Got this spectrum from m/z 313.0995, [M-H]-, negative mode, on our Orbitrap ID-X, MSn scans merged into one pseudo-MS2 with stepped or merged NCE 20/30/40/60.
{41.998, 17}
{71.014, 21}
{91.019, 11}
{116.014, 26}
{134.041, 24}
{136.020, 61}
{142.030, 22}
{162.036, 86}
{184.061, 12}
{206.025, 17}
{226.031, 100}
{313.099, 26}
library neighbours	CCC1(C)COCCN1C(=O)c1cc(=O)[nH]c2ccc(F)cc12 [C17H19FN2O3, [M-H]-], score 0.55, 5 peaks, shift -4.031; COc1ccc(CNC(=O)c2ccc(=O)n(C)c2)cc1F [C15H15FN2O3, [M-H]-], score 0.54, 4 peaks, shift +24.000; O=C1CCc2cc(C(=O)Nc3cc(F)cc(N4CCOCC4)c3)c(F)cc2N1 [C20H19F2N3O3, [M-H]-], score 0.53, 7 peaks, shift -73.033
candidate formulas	C14H20Cl2N4 (+0.9 ppm), C10H15FN8OS (-1.8 ppm), C14H16F2N2O4 (-3.3 ppm); 28 CHNOPSFCl formulas within 5 ppm
formula	C14H16F2N2O4
diagnostic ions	41.998 = cyanate
smiles	O=C(CC(C(=O)O)N1CCOCC1)Nc1ccc(F)cc1F
